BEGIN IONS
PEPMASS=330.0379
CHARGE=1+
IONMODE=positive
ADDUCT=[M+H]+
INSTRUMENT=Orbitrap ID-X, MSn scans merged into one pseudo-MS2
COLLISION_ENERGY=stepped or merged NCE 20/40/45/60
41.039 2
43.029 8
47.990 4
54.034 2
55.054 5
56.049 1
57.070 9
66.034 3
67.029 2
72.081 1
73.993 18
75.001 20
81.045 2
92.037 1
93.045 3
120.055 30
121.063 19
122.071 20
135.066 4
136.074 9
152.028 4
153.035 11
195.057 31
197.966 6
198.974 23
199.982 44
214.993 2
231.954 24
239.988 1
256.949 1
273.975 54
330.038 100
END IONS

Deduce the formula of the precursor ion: C11H17BrN5S+. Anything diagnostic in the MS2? 57.070 = butyl cation. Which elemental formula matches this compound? C11H16BrN5S. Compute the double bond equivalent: 6. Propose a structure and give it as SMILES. Cc1c(Br)c(-c2nnc(NCC(C)C)s2)nn1C.
